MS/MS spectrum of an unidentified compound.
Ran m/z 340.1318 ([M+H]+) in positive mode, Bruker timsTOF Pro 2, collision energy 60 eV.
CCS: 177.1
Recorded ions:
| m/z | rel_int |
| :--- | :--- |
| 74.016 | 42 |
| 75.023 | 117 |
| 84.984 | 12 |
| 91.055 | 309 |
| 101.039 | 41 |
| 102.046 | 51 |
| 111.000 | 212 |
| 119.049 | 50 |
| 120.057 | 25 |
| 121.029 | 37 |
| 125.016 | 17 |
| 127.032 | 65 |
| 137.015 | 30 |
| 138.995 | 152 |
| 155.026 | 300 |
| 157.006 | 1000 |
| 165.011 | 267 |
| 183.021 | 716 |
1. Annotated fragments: 183.021 C9H8ClO2+, 157.006 C7H6ClO2+, 91.055 C7H7+
2. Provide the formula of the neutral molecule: C17H22ClNO4
3. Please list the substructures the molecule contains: carboxylic acid; tertiary amine; benzene ring; aryl chloride
4. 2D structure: O=C(O)CC1CCCN(Cc2cc(Cl)c3c(c2)OCCO3)CC1
